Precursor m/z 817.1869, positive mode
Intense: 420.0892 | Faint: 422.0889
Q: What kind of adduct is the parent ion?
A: [2M+Na]+
Q: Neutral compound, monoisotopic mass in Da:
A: 397.0984
Q: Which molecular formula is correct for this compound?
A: C21H19NO5S
Q: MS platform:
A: Bruker timsTOF Pro 2
Q: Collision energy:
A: stepped 20/40/60 eV
Q: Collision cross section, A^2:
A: 278.3
